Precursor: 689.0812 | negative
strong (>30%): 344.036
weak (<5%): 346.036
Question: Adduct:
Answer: [2M-H]-
Question: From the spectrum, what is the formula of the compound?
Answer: C14H16ClNO5S
Question: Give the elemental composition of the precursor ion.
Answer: C28H31Cl2N2O10S2-
Question: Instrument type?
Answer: Bruker timsTOF Pro 2
Question: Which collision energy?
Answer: 20 eV
Question: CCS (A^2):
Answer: 238.3
